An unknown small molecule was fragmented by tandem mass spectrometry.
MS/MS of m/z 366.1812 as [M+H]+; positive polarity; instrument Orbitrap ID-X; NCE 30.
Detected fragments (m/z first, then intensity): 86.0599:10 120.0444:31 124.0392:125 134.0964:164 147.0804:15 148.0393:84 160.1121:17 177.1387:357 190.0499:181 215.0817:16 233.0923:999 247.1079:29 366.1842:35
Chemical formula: C21H23N3O3
Structural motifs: amide; lactam; tertiary amine; benzene ring; piperazine
What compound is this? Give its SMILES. c1ccc2c(c1)OC(CC(=O)N1CCN(C)CC1c1ccccc1)C(=O)N2
